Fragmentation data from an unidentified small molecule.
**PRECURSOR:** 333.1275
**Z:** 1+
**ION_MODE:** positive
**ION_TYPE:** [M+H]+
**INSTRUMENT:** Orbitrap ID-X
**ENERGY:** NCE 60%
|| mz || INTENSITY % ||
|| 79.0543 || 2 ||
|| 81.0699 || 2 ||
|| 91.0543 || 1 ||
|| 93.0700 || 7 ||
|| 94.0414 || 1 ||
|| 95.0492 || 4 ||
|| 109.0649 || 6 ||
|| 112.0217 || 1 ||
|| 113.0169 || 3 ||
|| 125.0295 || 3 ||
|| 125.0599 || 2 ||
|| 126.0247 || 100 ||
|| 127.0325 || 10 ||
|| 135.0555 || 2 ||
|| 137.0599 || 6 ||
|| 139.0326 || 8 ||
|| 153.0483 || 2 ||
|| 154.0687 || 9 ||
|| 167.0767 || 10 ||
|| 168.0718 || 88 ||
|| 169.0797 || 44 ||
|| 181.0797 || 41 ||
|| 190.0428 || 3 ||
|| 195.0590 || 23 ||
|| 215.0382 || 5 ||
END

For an [M+H]+ ion, the uncharged species has mass 333.1275 - 1.0073 = 332.1202 Da.
Formula: C17H20N2O3S, +2.3 ppm, RDBE 9 (one of 36 candidates at 5 ppm).
The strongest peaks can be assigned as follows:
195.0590 C9H11N2OS+, loss of C8H10O2
181.0797 C9H13N2S+, loss of C8H8O3
169.0797 C8H13N2S+, loss of C9H8O3
168.0718 C8H12N2S+, loss of C9H9O3
126.0247 C5H6N2S+, loss of C12H15O3
Product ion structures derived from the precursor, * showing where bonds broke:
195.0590 *C(=O)Nc1nc2c(s1)CC(C)CC2
169.0797 *Nc1nc2c(s1)CC(C)CC2
168.0718 *Nc1nc2c(s1)CC(C)CC2
Verdict: COc1ccc(OCC(=O)Nc2nc3c(s2)CC(C)CC3)cc1 (formula C17H20N2O3S).
WARNING: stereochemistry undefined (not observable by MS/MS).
